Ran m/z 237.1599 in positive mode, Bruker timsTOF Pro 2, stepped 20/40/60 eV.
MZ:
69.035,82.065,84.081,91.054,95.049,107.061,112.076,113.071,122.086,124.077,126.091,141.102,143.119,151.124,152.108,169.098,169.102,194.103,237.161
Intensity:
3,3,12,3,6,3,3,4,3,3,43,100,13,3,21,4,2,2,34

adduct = [M+H-NH3]+
candidate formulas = C13H23N3O2 (+0.6 ppm), C10H24FN3O3 (-3.9 ppm), C8H24ClN7 (+4.0 ppm)
formula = C13H23N3O2
fragments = 152.108 C9H14NO+, 143.119 C7H15N2O+, 141.102 C7H13N2O+, 126.091 C7H12NO+, 84.081 C5H10N+
smiles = CN1CCN(C(=O)CC2(N)CCC2)C(C)(C)C1=O
